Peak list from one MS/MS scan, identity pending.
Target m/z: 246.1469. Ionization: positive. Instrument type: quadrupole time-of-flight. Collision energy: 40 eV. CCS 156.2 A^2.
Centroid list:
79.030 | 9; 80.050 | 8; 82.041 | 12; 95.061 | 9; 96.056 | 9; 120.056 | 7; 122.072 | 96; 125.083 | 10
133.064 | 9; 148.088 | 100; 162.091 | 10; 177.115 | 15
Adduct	[M+H]+
Neutral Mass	245.1389
Fragments	177.115 C9H13N4+; 162.091 C8H10N4+; 148.088 C8H10N3+; 122.072 C6H8N3+; 82.041 C3H4N3+
Formula	C11H15N7
Groups	tertiary amine, aniline nitrogen, piperazine, pyrimidine
Name	2-{4-[(1H-1,2,4-triazol-3-yl)methyl]piperazin-1-yl}pyrimidine
Smiles	c1cnc(N2CCN(Cc3nc[nH]n3)CC2)nc1
